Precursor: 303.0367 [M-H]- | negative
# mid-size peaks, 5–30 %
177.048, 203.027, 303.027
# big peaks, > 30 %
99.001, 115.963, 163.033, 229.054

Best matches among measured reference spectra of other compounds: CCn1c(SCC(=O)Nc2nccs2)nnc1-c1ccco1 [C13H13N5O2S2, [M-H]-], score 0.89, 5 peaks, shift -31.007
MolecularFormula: C13H12N4OS2
Label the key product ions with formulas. 203.027 C10H7N2OS-; 177.048 C9H9N2S-; 163.033 C8H7N2S-; 99.001 C3H3N2S-
The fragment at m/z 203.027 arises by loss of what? C3H4N2S
What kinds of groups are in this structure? amide, nitrile, thioether, pyridine, thiazole
Report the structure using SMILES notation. Cc1cc(C)c(C#N)c(SCC(=O)Nc2nccs2)n1
Instrument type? Orbitrap ID-X
Collision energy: NCE 30%
